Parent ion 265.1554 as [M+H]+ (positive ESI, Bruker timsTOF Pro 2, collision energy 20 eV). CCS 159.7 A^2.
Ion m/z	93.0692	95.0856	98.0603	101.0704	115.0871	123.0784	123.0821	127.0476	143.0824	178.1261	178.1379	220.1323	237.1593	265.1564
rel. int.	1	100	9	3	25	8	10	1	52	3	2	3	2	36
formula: C14H20N2O3
smiles: C1C=C(C(=O)N(CC)C2CC(=O)NC2=O)CCCC1
